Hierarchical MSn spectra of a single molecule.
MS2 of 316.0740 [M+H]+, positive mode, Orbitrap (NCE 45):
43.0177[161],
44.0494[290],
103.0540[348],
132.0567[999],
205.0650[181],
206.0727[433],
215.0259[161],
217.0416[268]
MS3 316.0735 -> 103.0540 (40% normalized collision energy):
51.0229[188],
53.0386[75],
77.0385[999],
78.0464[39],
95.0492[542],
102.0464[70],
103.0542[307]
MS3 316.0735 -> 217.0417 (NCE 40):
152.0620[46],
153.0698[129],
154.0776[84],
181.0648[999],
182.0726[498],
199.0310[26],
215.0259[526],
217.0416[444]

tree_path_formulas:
C17H15ClNO3+ -(C9H8ClNO3)-> C8H7+
C17H15ClNO3+ -(C4H5NO2)-> C13H10ClO+
formula: C17H14ClNO3
smiles: CN1CC(O)=C(c2ccccc2Oc2ccc(Cl)cc2)C1=O
